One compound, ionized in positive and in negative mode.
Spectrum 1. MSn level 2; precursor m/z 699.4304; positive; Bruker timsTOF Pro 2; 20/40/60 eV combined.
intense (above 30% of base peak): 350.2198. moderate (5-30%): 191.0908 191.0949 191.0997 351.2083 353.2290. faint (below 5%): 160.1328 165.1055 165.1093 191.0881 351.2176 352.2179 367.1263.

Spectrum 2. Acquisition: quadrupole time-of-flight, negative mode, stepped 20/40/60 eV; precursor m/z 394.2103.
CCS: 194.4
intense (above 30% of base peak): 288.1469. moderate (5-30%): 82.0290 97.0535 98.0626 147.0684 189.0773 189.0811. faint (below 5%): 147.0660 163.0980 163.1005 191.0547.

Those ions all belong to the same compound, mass 349.2116 from 699.4304 as [2M+H]+; 349.2121 from 394.2103 as [M+HCOO]-.
Question: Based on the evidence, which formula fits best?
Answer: C17H27N5O3
Question: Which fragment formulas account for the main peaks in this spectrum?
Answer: from the [2M+H]+ precursor, 350.2198 C17H28N5O3+
Question: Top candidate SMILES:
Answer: CC1=C(C(=O)NC(C)CCC(=O)OC(C)C)C(C)n2ncnc2N1C
